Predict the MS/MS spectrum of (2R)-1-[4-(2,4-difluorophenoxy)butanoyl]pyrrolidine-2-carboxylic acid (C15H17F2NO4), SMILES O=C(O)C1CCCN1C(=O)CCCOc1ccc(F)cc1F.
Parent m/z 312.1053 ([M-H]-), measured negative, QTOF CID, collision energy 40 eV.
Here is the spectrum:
# MID, 5 to 30%
109.0093 [C6H2FO-] / 89.0031 [C6HO-]
# HIGH, over 30%
129.0156 [C6H3F2O-] / 114.0556 [C5H8NO2-]
Ion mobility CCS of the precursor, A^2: 170.4
